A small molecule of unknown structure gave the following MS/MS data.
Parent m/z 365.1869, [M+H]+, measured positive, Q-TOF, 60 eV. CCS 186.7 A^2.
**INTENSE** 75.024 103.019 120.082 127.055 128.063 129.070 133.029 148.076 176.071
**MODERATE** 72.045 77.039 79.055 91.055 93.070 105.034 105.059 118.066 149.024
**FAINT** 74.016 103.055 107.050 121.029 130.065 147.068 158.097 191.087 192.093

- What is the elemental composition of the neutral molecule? C22H24N2O3
- Please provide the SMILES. CN(C)C(=O)c1cccc(C(=O)N2CCOC3(CCc4ccccc43)C2)c1
- Give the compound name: 3-({2,3-dihydrospiro[indene-1,2'-morpholin]-4'-yl}carbonyl)-N,N-dimethylbenzamide
